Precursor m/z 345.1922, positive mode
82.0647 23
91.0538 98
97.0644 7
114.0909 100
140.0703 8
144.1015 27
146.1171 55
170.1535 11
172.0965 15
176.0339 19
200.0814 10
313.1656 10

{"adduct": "[M+H]+", "formula": "C18H24N4O3", "precursor_ion": "C18H25N4O3+", "fragments": "146.1171 C7H16NO2+, 114.0909 C6H12NO+, 91.0538 C7H7+", "diagnostic_ions": "91.0538 = benzyl/tropylium", "smiles": "COCC1CC(OC)CN1C(=O)Nc1cnn(Cc2ccccc2)c1", "instrument": "Orbitrap ID-X", "collision_energy": "NCE 30%"}
